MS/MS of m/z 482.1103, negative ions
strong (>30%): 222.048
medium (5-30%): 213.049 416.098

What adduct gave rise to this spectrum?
[M+HCOO]-
What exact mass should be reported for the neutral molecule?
437.1122
Candidate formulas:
C22H17F2N5OS (-0.2 ppm), C21H19ClF3N3O2 (+0.7 ppm), C19H16ClN9O2 (+1.3 ppm), C15H30Cl2FN3O2S2 (-4.5 ppm), C22H20N3O5P (-4.5 ppm); 122 CHNOPSFCl formulas within 5 ppm
What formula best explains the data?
C22H17F2N5OS
What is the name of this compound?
Ravuconazole
Please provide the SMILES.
CC(c1nc(-c2ccc(C#N)cc2)cs1)C(O)(Cn1cncn1)c1ccc(F)cc1F
MS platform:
Orbitrap ID-X
CE:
15% (normalized)
